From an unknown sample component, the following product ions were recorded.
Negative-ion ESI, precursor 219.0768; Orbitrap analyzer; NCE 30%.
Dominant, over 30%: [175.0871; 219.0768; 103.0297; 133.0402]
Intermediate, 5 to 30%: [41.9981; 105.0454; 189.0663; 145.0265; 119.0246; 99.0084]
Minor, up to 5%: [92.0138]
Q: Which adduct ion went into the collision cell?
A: [M-H]-
Q: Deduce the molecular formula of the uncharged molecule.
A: C11H12N2O3
Q: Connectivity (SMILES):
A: O=C(O)C1CC(=O)N(Cc2cccnc2)C1
